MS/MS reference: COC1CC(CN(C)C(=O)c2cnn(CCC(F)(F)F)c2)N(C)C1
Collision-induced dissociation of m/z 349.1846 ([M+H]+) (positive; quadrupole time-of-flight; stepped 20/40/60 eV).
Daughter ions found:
masses: [349.1851, 191.0433, 128.1075, 96.0809, 95.0241, 94.0653, 82.0652, 81.0571]
heights: [1000, 409, 470, 250, 195, 78, 42, 43]
